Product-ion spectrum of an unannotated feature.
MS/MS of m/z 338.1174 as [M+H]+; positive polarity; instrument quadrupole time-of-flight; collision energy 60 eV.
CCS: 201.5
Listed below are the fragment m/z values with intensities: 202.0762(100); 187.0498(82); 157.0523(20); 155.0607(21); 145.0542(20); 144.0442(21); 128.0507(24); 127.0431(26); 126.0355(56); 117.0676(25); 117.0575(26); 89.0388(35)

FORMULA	C15H19N3O4S
SMILES	CCN(CC)S(=O)(=O)c1ccc2nc(O)cc(C(=O)NC)c2c1
